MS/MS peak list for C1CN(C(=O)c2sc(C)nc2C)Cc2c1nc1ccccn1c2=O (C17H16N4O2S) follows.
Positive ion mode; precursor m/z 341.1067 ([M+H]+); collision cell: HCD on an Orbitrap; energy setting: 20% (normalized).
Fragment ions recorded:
341.1067 100 C17H17N4O2S+
228.0771 33 C12H10N3O2+
173.0712 18 C10H9N2O+
140.0166 17 C6H6NOS+
185.0711 11 C11H9N2O+
